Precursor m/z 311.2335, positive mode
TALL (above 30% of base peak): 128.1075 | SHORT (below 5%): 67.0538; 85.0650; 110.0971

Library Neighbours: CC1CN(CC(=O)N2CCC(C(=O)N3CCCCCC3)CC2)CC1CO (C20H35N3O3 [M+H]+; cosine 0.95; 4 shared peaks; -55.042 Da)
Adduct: [M+H]+
Candidate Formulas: C17H30N2O3 (+1.9 ppm), C15H32F2N2S (+2.6 ppm), C12H31ClN6O (+4.6 ppm), C15H27FN6 (-6.1 ppm), C17H30F4 (-6.9 ppm); 12 CHNOPSFCl formulas within 10 ppm
Formula: C17H30N2O3
Rdbe: 4
Smiles: CN(CC(=O)N1CCCC2C(O)C(C)(C)C21)C1CCCC1O
Instrument: Bruker timsTOF Pro 2
Collision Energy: 40 eV
Ccs: 176.9
